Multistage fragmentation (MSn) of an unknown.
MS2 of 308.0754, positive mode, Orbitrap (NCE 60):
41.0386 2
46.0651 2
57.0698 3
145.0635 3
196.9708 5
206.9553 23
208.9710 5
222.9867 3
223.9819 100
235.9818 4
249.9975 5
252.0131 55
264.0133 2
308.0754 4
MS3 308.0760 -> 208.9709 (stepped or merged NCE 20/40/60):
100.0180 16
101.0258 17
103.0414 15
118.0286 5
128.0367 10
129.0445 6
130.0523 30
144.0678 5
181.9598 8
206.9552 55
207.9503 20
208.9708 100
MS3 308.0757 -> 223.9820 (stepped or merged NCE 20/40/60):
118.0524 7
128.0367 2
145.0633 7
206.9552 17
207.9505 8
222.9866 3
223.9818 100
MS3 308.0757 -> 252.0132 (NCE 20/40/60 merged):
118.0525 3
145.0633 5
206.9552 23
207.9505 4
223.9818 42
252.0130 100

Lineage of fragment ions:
C14H19BrN3+ -(C6H13N)-> C8H6BrN2+
C14H19BrN3+ -(C6H12)-> C8H7BrN3+
C14H19BrN3+ -(C4H8)-> C10H11BrN3+
Name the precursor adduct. [M+H]+. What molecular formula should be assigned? C14H18BrN3. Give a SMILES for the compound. CCCCN(CC)c1ncnc2ccc(Br)cc12.
